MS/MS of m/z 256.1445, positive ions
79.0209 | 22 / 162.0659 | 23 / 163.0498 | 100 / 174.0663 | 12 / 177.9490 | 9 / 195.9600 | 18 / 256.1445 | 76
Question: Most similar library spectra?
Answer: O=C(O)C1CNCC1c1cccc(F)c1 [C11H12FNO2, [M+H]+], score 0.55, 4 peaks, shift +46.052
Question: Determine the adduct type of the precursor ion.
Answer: [M+H-H2O]+
Question: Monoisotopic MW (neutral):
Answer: 273.1477
Question: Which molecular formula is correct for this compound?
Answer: C15H19N3O2
Question: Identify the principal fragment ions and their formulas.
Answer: 174.0663 C9H8N3O+; 162.0659 C8H8N3O+
Question: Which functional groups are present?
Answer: amide, alcohol, pyridine
Question: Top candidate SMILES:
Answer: O=C(NCC(O)C1CCCC1)c1cc2cccnc2[nH]1
Question: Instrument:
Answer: Orbitrap ID-X
Question: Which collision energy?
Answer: 20% (normalized)
